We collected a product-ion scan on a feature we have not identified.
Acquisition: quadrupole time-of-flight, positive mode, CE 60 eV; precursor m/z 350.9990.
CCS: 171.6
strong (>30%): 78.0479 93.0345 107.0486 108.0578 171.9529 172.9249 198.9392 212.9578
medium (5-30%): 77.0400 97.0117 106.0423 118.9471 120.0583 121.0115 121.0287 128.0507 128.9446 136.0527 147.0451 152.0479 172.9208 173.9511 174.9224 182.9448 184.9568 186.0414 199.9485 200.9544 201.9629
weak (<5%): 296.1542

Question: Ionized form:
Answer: [M+H]+
Question: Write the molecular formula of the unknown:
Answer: C11H15BrN2O4S
Question: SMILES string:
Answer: c1c(Br)c(S(=O)(=O)NC2CNC2)cc(OC)c1OC
